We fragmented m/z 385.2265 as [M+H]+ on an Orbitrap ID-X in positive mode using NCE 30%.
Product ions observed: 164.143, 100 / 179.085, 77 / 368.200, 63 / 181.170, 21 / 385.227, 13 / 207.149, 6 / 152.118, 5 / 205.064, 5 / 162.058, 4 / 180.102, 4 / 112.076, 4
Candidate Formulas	C18H32N4O3S (-0.8 ppm), C12H33N8O2PS (+1.9 ppm), C15H30F2N4O5 (+2.1 ppm), C20H33ClN2O3 (+3.3 ppm), C18H35ClF2N2S (+3.8 ppm); 25 CHNOPSFCl formulas within 5 ppm
Formula	C18H32N4O3S
Fragments	368.200 C18H30N3O3S+, 207.149 C12H19N2O+, 181.170 C11H21N2+, 179.085 C6H15N2O2S+, 164.143 C11H18N+
Smiles	CS(=O)(=O)N1CCCC1CNC(=O)NCC1(N)C2CC3CC(C2)CC1C3
